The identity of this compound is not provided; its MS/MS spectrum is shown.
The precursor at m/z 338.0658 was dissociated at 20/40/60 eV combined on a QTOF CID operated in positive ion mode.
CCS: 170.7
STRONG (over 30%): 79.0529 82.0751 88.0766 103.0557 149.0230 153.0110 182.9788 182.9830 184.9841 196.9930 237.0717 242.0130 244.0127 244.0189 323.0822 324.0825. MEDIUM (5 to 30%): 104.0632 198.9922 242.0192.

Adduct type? [M+H]+
Best-fit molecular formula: C13H14F3NO4S
Inferred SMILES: CC1(C(=O)O)CCCN1S(=O)(=O)c1ccccc1C(F)(F)F
